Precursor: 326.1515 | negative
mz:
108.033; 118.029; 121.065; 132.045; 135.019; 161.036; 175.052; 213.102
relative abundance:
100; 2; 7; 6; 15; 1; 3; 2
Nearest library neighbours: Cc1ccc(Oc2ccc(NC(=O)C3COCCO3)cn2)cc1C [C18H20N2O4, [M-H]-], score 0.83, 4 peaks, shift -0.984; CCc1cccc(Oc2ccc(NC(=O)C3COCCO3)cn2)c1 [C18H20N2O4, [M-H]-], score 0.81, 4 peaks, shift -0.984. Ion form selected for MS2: [M-H]-. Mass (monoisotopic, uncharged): 327.1583. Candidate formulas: C18H21N3O3 (+1.5 ppm), C15H25ClF3NO (+3.4 ppm), C15H28ClF2NS (-3.4 ppm), C10H26ClN7OS (-6.2 ppm); 36 CHNOPSFCl formulas within 10 ppm. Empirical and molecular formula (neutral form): C18H21N3O3. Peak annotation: 175.052 C9H7N2O2-; 135.019 C6H3N2O2-; 121.065 C8H9O-; 108.033 C5H4N2O-. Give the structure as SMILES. Cc1cccc(Oc2ccc(NC(=O)C3(N)CC(O)C3)cn2)c1C. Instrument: Bruker timsTOF Pro 2. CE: 60 eV. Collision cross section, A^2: 191.1.
